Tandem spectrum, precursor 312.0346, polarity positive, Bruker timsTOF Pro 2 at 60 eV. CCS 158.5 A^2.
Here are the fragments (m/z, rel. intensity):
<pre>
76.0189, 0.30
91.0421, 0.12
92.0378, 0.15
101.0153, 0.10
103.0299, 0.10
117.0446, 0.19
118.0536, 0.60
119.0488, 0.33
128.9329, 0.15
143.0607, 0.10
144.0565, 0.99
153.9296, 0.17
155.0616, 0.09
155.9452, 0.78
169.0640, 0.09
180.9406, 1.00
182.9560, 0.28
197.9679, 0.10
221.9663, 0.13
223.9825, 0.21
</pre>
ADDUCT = [M+H]+
FORMULA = C12H14BrN3O2
PRECURSOR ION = C12H15BrN3O2+
FRAGMENTS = 223.9825 C8H7BrN3+, 182.9560 C6H4BrN2+, 180.9406 C6H2BrN2+, 155.9452 C5H3BrN+, 144.0565 C8H6N3+
SMILES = CC(O)C1CN(c2ncc(Br)cc2C#N)CCO1
